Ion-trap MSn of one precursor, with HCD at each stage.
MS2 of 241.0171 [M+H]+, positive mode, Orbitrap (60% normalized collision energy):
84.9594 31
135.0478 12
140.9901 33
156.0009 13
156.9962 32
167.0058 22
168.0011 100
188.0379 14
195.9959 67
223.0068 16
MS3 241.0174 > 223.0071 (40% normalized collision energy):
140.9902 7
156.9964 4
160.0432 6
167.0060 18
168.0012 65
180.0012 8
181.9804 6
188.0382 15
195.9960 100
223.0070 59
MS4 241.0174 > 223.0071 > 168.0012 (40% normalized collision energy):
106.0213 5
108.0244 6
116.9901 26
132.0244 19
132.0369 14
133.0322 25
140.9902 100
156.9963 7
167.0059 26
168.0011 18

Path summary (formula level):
C10H7ClFN2O2+ -(H2O)-> C10H5ClFN2O+ -(C2HNO)-> C8H4ClFN+
1. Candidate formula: C10H6ClFN2O2
2. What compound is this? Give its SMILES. O=C(O)c1cn[nH]c1-c1ccc(F)c(Cl)c1
